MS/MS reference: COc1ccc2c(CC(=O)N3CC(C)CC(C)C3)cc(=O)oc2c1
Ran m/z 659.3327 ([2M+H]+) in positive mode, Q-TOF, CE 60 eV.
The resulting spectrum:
mz;norm. int.;assignment
97.102;0.24;C7H13+
112.113;0.08;C7H14N+
114.129;0.13;C7H16N+
140.107;1.00;C8H14NO+
217.051;0.04;C12H9O4+
330.170;0.07;C19H24NO4+
CCS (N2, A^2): 253.4
